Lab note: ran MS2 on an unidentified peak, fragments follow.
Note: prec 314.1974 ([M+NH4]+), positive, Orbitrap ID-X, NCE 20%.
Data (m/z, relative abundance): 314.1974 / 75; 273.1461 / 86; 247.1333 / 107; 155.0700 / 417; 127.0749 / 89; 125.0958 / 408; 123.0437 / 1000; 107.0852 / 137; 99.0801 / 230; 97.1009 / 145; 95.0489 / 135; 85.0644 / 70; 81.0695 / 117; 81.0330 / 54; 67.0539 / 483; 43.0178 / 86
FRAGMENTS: 155.0700 C8H11O3+; 125.0958 C8H13O+; 123.0437 C7H7O2+; 99.0801 C6H11O+; 67.0539 C5H7+
FORMULA: C16H24O5
CLASS: Organooxygen compounds / Alcohols and polyols
NP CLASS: Terpenoids > Meroterpenoids > Miscellaneous meroterpenoids
GROUPS: ketone, alcohol, methoxy, epoxide, prenyl
NAME: Ovalicin
SMILES: COC1C(=O)CCC2(CO2)C1(O)C1(C)OC1CC=C(C)C
